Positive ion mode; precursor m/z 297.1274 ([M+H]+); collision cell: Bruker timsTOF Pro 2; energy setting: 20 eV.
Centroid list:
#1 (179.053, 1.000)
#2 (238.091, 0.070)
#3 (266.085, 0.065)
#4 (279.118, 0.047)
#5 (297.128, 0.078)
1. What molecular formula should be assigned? C14H20N2O3S
2. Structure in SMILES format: CNC(=O)C(O)CNC(=O)c1csc2c1CCC(C)C2
3. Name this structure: 2-hydroxy-N-methyl-3-[(6-methyl-4,5,6,7-tetrahydro-1-benzothiophen-3-yl)formamido]propanamide
